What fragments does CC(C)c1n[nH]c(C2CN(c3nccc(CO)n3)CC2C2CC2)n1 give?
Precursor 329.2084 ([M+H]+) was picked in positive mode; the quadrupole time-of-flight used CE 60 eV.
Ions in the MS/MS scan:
mz,intensity
171.080,100
176.119,82
162.103,82
150.103,71
134.072,65
108.056,63
93.045,59
81.046,57
120.057,57
138.104,53
135.080,46
188.119,46
125.095,46
158.072,42
112.088,34
160.088,33
